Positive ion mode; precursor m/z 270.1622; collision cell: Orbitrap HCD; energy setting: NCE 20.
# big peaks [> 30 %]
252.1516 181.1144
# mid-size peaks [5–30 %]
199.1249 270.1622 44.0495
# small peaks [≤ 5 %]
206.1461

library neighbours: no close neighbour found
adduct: [M+H-H2O]+
formula: C11H22BN3O5
fragments: 252.1516 C11H19BN3O3+, 206.1461 C10H17BN3O+, 199.1249 C8H16BN2O3+, 181.1144 C8H14BN2O2+, 44.0495 C2H6N+
smiles: CC(N)C(=O)N1CC(CCCB(O)O)C(N)(C(=O)O)C1
name: Numidargistat
